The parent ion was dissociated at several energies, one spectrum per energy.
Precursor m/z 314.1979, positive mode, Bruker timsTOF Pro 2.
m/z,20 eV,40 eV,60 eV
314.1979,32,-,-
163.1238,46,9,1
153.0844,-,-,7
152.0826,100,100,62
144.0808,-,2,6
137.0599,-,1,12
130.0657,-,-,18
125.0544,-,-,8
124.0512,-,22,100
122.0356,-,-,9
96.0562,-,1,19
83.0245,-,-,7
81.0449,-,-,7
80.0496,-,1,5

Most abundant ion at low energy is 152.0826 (C7H10N3O+); at high energy it is 124.0512 (C5H6N3O+).
Question: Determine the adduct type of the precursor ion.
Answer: [M+H]+
Question: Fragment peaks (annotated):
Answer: 163.1238 C10H15N2+; 152.0826 C7H10N3O+; 137.0599 C6H7N3O+; 130.0657 C9H8N+; 124.0512 C5H6N3O+; 96.0562 C4H6N3+
Question: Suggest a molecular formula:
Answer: C17H23N5O
Question: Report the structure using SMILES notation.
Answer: CCc1cc(NC(=O)N2CCC(c3ccncc3)CC2)n(C)n1
